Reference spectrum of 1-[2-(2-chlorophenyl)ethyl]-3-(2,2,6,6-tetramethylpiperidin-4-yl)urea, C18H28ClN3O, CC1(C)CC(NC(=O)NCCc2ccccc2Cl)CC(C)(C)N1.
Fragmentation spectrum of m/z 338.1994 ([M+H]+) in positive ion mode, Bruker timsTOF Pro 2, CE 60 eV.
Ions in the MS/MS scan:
MZ,I,label
67.055,4,C5H7+
77.039,6,C6H5+
79.054,9,C6H7+
81.070,32,C6H9+
84.081,100,C5H10N+
93.070,3,C7H9+
95.086,9,C7H11+
103.055,27,C8H7+
123.118,9,C9H15+
139.031,21,C8H8Cl+
CCS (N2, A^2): 178.1
